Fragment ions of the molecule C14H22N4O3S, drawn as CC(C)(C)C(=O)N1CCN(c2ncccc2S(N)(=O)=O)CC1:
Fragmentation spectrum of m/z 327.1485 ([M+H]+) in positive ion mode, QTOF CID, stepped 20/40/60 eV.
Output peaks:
| mass/charge | int | label |
| :--- | :--- | :--- |
| 78.0344 | 3 | C5H4N+ |
| 95.0613 | 5 | C5H7N2+ |
| 107.0618 | 4 | C6H7N2+ |
| 119.0612 | 14 | C7H7N2+ |
| 133.0774 | 2 | C8H9N2+ |
| 135.0553 | 3 |  |
| 137.0181 | 2 | C6H5N2S+ |
| 145.0774 | 5 | C9H9N2+ |
| 151.0340 | 4 | C7H7N2S+ |
| 162.1037 | 8 | C9H12N3+ |
| 180.0590 | 3 | C8H10N3S+ |
| 200.0497 | 6 | C7H10N3O2S+ |
| 224.0487 | 5 | C9H10N3O2S+ |
| 226.0655 | 4 | C9H12N3O2S+ |
| 241.0759 | 9 | C9H13N4O2S+ |
| 243.0914 | 45 | C9H15N4O2S+ |
| 244.0760 | 5 |  |
| 284.1050 | 2 | C12H18N3O3S+ |
| 327.1492 | 100 | C14H23N4O3S+ |
Collision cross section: 176.2
